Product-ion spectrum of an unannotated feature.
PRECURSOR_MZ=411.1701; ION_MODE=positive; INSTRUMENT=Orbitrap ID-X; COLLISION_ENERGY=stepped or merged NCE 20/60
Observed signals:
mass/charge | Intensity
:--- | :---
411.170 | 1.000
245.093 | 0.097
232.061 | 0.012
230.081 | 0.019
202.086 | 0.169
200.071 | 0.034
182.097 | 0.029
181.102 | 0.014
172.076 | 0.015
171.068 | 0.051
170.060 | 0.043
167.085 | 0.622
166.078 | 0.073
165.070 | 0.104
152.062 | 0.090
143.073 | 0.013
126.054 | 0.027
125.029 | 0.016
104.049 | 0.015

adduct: [M+H]+
formula: C26H22N2O3
smiles: COc1cc(=O)n(-c2ccccc2)cc1C(=O)NC(c1ccccc1)c1ccccc1
